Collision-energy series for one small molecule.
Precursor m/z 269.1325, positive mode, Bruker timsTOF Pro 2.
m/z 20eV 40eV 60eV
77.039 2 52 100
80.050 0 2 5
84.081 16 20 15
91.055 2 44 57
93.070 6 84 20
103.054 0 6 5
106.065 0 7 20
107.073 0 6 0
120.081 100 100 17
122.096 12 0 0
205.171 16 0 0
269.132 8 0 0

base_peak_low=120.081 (C8H10N+); base_peak_high=77.039 (C6H5+)
{"adduct": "[M+H]+", "fragments": "122.096 C8H12N+; 120.081 C8H10N+; 106.065 C7H8N+; 93.070 C7H9+; 91.055 C7H7+; 84.081 C5H10N+; 77.039 C6H5+", "formula": "C13H20N2O2S", "smiles": "Cc1cc(C)cc(NS(=O)(=O)N2CCCCC2)c1"}
